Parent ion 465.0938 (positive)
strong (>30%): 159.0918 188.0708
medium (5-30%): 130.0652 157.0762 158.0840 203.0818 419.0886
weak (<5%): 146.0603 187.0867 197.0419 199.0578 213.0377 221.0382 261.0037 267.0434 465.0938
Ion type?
[M+H]+
Possible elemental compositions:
C24H20N2O4S2 (+0.2 ppm), C18H20Cl2F6N2O (+1.8 ppm), C24H14F6O3 (+3.9 ppm), C21H19Cl2F5N2 (+4.3 ppm), C22H11F3N6O3 (+4.4 ppm); 213 CHNOPSFCl formulas within 5 ppm
Chemical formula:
C24H20N2O4S2
Ontology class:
Carboxylic acids and derivatives / Amino acids, peptides, and analogues
Which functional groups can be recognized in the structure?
carboxylic acid; sulfonamide; benzene ring; indole; thiophene; alkyne
Predicted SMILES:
c1(C)ccc(C#Cc2ccc(S(=O)(=O)NC(Cc3c[nH]c4ccccc34)C(=O)O)s2)cc1
Which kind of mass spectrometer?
Orbitrap ID-X
Collision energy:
NCE 15
